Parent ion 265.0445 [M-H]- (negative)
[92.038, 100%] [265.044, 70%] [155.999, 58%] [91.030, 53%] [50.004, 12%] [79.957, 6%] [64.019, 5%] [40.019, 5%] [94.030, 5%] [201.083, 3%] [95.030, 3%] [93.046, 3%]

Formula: C12H11FN2O2S
Precursor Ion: C12H10FN2O2S-
Smiles: O=S(=O)(Cc1ccc(F)cc1)Nc1cccnc1
Instrument: Orbitrap ID-X, MSn scans merged into one pseudo-MS2
Collision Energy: NCE 20/30/40/60 merged
